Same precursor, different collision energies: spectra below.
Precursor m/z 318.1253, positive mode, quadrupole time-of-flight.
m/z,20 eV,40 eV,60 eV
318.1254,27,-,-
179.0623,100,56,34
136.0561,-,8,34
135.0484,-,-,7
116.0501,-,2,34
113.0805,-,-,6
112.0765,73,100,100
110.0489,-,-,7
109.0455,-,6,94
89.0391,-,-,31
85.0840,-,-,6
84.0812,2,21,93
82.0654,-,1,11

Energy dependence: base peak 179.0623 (C9H8FN2O+) at low CE -> 112.0765 (C6H10NO+) at high CE.
- Adduct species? [M+H]+
- Interpreted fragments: 179.0623 C9H8FN2O+; 136.0561 C8H7FN+; 112.0765 C6H10NO+; 109.0455 C7H6F+; 84.0812 C5H10N+; 82.0654 C5H8N+
- Molecular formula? C16H16FN3O3
- Structure, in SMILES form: O=C(Nc1nc(-c2ccccc2F)co1)C1CCCC(=O)N1C
